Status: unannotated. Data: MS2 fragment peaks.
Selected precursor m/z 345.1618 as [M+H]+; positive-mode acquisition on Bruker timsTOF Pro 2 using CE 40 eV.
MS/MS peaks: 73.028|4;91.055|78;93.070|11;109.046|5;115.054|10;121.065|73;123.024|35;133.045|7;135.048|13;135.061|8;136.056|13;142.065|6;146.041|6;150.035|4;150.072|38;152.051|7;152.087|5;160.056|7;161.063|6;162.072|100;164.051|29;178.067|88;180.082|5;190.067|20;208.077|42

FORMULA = C19H21FN2O3
SMILES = COc1ccccc1CNC(=O)c1cc(F)ccc1N1CCOCC1
